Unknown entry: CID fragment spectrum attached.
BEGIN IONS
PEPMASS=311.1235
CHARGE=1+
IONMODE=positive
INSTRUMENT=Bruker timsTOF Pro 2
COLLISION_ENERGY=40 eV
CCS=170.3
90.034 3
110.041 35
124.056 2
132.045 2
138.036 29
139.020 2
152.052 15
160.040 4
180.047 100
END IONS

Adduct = [M+H]+
Formula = C15H19FN2O2S
Name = N-[5-(2,3-dimethylthiomorpholine-4-carbonyl)-2-fluorophenyl]acetamide
Smiles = CC(=O)Nc1cc(C(=O)N2CCSC(C)C2C)ccc1F
